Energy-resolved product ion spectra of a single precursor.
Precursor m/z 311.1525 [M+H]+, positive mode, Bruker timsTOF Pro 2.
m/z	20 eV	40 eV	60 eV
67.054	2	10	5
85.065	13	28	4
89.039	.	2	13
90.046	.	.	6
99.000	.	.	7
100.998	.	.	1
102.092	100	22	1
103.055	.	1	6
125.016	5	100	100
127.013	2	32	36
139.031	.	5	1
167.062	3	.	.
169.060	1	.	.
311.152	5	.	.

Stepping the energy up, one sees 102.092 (C5H12NO+) lose its lead to 125.016 (C7H6Cl+).
Main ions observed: 125.016 C7H6Cl+; 102.092 C5H12NO+; 89.039 C7H5+; 85.065 C5H9O+; 67.054 C5H7+
Molecular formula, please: C16H23ClN2O2
Structure, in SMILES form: c1cccc(Cl)c1C(NC(=O)NC1CCOCC1)C(C)C
